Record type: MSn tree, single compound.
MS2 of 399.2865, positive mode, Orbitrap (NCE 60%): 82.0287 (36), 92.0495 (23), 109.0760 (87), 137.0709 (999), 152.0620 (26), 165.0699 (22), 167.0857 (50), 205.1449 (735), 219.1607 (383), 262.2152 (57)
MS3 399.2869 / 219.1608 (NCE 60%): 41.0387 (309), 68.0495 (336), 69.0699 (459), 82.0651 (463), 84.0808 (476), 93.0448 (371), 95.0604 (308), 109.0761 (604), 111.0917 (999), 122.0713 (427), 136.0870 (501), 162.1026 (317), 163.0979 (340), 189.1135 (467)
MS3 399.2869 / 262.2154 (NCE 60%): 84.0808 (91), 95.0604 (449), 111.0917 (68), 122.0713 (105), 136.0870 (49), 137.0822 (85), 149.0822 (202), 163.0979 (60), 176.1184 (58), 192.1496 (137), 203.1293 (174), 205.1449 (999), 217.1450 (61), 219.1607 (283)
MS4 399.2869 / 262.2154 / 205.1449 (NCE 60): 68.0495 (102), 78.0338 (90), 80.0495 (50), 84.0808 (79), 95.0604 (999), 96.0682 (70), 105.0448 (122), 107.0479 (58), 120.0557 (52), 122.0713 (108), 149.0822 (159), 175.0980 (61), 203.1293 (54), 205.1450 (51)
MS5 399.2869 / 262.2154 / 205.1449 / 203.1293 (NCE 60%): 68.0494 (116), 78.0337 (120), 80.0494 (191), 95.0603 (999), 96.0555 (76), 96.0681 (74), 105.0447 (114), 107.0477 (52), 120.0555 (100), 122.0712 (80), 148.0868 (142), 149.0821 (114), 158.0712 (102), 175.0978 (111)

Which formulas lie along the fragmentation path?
C22H35N6O+, minus C10H16N2O gives C12H19N4+
Adduct	[M+H]+
Formula	C22H34N6O
Smiles	CCc1nn(C)cc1C(=O)N(Cc1cc(C)nc(N2CCCCC2)n1)CC(C)C
